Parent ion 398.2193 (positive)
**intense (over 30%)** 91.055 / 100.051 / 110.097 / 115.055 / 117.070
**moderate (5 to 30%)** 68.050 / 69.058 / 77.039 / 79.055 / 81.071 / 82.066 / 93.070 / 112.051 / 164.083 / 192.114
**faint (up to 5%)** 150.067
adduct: [M+H]+
formula: C21H27N5O3
fragments: 117.070 C9H9+; 115.055 C9H7+; 112.051 C4H6N3O+; 110.097 C7H12N+; 100.051 C3H6N3O+; 93.070 C7H9+; 91.055 C7H7+; 81.071 C6H9+
diagnostic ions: 91.055 = benzyl/tropylium, 77.039 = phenyl
rdbe: 11
smiles: Cn1c(C2C(C3CC3)CCN2C(=O)NCc2ccc3c(c2)COCC3)n[nH]c1=O
instrument: Bruker timsTOF Pro 2
collision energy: 60 eV
ccs: 182.8
